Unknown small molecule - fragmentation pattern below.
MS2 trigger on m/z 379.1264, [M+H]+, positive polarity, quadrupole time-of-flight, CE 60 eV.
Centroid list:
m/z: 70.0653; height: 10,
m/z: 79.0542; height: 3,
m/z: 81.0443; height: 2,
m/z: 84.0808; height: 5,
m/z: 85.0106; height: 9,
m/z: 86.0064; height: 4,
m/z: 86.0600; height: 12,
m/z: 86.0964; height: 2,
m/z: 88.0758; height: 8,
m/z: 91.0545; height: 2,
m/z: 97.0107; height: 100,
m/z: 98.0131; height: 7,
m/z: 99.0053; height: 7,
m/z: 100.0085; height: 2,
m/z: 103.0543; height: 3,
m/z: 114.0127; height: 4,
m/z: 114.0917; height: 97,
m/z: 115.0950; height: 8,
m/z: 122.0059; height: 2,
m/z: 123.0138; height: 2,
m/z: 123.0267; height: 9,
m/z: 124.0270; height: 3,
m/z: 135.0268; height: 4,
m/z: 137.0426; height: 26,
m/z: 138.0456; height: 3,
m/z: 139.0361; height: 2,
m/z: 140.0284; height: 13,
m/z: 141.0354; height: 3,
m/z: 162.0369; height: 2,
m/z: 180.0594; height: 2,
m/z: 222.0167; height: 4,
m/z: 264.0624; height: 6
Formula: C17H22N4O2S2
Smiles: CC(Sc1nnc(Cc2cccs2)n1C1CC1)C(=O)N1CCOCC1
